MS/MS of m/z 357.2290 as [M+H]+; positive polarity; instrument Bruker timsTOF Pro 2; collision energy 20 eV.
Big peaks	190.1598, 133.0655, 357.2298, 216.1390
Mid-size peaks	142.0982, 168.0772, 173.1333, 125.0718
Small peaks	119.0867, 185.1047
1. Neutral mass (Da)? 356.2212
2. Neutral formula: C20H28N4O2
3. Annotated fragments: 216.1390 C14H18NO+; 190.1598 C13H20N+; 173.1333 C13H17+; 168.0772 C7H10N3O2+; 142.0982 C6H12N3O+; 125.0718 C6H9N2O+
4. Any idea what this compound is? 2-(2,3-dimethylphenyl)-N-[3-(3-methyl-1,2,4-oxadiazol-5-yl)propyl]piperidine-1-carboxamide
5. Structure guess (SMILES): Cc1noc(CCCNC(=O)N2CCCCC2c2cccc(C)c2C)n1
